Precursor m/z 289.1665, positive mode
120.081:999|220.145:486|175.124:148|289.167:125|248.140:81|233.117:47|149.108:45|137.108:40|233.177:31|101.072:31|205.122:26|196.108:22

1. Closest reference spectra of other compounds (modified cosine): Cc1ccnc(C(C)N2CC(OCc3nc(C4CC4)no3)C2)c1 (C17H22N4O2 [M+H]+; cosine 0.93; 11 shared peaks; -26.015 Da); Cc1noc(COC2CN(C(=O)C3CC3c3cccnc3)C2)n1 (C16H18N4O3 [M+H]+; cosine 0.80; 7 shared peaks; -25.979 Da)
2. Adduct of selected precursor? [M+H]+
3. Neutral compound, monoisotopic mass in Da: 288.1586
4. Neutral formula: C15H20N4O2
5. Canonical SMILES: Cc1ccnc(C(C)N2CC(OCc3nc(C)no3)C2)c1
6. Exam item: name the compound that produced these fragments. 4-methyl-2-(1-{3-[(3-methyl-1,2,4-oxadiazol-5-yl)methoxy]azetidin-1-yl}ethyl)pyridine
7. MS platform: Bruker timsTOF Pro 2
8. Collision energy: 20 eV
9. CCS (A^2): 169.9
